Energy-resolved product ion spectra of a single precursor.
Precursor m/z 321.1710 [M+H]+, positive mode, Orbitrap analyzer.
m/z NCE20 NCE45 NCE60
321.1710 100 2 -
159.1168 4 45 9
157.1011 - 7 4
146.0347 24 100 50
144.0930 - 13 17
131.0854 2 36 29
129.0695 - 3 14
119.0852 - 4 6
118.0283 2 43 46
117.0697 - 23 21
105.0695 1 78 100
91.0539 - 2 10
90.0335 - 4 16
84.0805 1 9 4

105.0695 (C8H9+) becomes the base peak at high energy, while 321.1710 (C19H21N4O+) holds that role at low energy.
{"fragments": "159.1168 C12H15+; 146.0347 C7H4N3O+; 144.0930 C11H12+; 131.0854 C10H11+; 129.0695 C10H9+; 117.0697 C9H9+; 105.0695 C8H9+; 91.0539 C7H7+", "formula": "C19H20N4O", "smiles": "Cc1ccccc1C1CCN(C(=O)c2ccc3n[nH]nc3c2)CC1"}
